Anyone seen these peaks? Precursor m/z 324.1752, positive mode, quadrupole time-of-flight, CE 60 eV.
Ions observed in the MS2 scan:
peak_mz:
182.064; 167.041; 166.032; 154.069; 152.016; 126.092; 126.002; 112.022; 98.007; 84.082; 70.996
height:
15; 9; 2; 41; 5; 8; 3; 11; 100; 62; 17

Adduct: [M+H]+
Formula: C16H25N3O2S
Smiles: CC(=O)N1CCC(NC(=O)Cc2csc(C(C)(C)C)n2)CC1
